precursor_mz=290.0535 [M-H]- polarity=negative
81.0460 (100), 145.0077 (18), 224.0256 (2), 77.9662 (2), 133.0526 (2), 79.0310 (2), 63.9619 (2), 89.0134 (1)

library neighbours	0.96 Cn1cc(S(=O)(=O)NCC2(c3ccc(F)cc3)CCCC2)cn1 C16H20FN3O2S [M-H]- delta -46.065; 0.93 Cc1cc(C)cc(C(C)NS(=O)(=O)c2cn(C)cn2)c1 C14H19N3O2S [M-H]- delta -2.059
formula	C9H11F2N5O2S
precursor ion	C9H10F2N5O2S-
fragments	145.0077 C4H5N2O2S-; 81.0460 C4H5N2-
groups	sulfonamide, pyrazole
smiles	c1nn(C)cc1S(=O)(=O)Nc1ccn(CC(F)F)n1
instrument	Bruker timsTOF Pro 2
collision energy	60 eV
ccs	162.2
